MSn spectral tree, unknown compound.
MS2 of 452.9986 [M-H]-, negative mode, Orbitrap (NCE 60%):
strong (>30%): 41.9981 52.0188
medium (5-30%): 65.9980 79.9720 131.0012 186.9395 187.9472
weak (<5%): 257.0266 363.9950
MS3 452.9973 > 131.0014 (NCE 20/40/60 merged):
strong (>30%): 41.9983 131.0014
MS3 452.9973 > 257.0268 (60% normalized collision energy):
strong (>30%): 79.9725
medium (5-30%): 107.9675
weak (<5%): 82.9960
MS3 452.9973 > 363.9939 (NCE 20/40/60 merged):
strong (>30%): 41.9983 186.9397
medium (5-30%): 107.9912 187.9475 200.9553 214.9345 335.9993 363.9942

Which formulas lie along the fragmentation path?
C18H14ClN2O6S2- -(C14H10O5S2)-> C4H4ClN2O-
FORMULA	C18H15ClN2O6S2
CLASS	Organoheterocyclic compounds / Benzodioxoles
NAME	Sitaxsentan
SMILES	Cc1cc2c(cc1CC(=O)c1sccc1S(=O)(=O)Nc1onc(C)c1Cl)OCO2
